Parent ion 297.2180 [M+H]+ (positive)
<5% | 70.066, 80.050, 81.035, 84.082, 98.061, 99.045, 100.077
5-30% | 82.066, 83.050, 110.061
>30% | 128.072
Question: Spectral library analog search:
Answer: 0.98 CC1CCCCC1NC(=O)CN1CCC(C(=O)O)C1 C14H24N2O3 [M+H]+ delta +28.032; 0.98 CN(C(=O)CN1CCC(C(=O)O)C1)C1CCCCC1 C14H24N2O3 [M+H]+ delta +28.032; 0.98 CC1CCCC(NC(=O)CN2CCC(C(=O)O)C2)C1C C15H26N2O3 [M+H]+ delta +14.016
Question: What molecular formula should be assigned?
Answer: C16H28N2O3
Question: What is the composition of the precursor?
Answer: C16H29N2O3+
Question: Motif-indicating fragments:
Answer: 70.066 = pyrrolinium (proline/pyrrolidine immonium)
Question: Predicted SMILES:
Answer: CC(C)N(C(=O)CN1CCC(C(=O)O)C1)C1CCCCC1
Question: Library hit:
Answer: 1-{[cyclohexyl(propan-2-yl)carbamoyl]methyl}pyrrolidine-3-carboxylic acid
Question: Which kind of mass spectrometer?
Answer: Bruker timsTOF Pro 2
Question: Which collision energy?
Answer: 60 eV
Question: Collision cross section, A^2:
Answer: 177.5
